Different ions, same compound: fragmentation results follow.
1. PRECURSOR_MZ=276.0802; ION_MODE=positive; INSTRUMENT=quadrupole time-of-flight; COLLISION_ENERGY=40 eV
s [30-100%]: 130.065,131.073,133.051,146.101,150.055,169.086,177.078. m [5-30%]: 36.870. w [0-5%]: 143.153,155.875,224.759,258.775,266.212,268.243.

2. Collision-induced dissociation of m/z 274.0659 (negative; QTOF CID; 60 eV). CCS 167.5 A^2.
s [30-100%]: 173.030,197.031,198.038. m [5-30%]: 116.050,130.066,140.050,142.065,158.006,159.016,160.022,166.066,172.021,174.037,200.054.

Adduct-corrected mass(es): 275.0729 from 276.0802 as [M+H]+, 275.0732 from 274.0659 as [M-H]-.
- Which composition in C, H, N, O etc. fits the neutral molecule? C13H13N3O2S
- Label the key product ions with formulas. from the [M-H]- precursor, 130.066 C9H8N-; 116.050 C8H6N-
- Predicted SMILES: O=C(O)c1cccc2c1CCCN2Cc1cnns1
